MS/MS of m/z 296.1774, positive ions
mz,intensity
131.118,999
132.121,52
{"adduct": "[M+H]+", "formula": "C15H22FN3O2", "fragments": "131.118 C6H15N2O+", "rdbe": "6", "smiles": "CN1CCN(C(=O)NCCc2ccc(F)cc2)CC1CO", "instrument": "Bruker timsTOF Pro 2", "collision_energy": "20 eV", "ccs": "162.1"}
